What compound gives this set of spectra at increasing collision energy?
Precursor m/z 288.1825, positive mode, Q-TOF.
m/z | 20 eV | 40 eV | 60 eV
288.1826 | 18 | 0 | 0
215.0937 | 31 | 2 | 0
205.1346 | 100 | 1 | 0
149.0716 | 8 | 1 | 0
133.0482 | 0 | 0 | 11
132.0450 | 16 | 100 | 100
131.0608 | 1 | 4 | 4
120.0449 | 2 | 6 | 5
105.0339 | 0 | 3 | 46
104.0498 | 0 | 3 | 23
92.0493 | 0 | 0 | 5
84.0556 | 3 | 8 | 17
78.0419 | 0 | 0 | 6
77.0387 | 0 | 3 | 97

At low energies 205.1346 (C12H17N2O+) dominates the spectrum; 132.0450 (C8H6NO+) does so at high energies.
How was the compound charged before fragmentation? [M+H]+
Annotate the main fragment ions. 215.0937 C11H11N4O+; 205.1346 C12H17N2O+; 132.0450 C8H6NO+; 105.0339 C7H5O+; 104.0498 C7H6N+; 84.0556 C3H6N3+; 77.0387 C6H5+
Which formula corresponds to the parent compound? C15H21N5O
Enter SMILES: CCC(C)NC(=O)c1ccccc1NCc1nncn1C
